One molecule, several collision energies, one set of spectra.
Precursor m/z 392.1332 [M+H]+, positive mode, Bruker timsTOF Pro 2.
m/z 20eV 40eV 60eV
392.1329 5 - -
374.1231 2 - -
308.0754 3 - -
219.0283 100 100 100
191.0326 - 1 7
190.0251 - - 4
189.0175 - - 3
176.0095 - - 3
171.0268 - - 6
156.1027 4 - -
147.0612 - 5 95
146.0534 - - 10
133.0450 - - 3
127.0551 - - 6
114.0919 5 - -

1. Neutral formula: C20H22FNO4S
2. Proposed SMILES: C(CC(=O)O)N(C(=O)c1cc(-c2ccc(F)cc2)c(C)s1)C1CCOCC1
